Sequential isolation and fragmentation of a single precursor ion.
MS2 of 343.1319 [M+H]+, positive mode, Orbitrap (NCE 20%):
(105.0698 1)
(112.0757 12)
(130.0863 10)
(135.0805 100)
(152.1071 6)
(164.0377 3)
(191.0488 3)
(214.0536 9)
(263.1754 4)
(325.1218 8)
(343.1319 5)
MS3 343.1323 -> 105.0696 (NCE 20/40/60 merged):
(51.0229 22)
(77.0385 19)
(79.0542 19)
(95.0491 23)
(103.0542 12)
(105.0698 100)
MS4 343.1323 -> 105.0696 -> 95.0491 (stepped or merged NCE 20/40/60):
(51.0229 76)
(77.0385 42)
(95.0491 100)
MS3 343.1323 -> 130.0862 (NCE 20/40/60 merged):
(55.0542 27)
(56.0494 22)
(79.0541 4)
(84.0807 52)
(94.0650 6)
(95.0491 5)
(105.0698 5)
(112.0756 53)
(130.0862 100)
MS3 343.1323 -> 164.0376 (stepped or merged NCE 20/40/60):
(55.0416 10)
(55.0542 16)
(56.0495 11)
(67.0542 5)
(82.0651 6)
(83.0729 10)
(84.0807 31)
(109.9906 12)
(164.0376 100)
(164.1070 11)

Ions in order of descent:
C15H23N2O5S+ -(C7H14N2O5S)-> C8H9+
C15H23N2O5S+ -(C9H11NO3S)-> C6H12NO2+
C15H23N2O5S+ -(C10H13NO2)-> C5H10NO3S+
Molecular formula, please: C15H22N2O5S
Identify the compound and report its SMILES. COc1cccc(CCNS(=O)(=O)N2CCC(C(=O)O)CC2)c1
